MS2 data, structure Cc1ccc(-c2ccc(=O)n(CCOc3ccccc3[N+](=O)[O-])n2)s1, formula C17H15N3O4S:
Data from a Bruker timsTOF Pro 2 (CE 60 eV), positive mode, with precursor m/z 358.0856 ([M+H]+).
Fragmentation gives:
mz = [80.051, 97.011, 124.023, 148.022, 150.038, 157.077, 175.034, 189.012]
intensity = [32, 22, 32, 70, 59, 100, 27, 26]
annotation = ["C5H6N+", "C5H5S+", "", "", "", "", "C9H7N2S+", "C9H5N2OS+"]
Ion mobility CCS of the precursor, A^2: 179.7
